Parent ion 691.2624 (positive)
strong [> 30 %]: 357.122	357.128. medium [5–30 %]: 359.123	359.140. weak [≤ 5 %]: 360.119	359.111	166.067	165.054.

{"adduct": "[2M+Na]+", "formula": "C17H22N2O3S", "groups": "sulfonamide, benzene ring, pyridine, morpholine", "smiles": "CCC1(C)COCCN1S(=O)(=O)c1c(C)ccc2ncccc12", "name": "5-[(3-ethyl-3-methylmorpholin-4-yl)sulfonyl]-6-methylquinoline", "instrument": "Bruker timsTOF Pro 2", "collision_energy": "40 eV", "ccs": "251.5"}
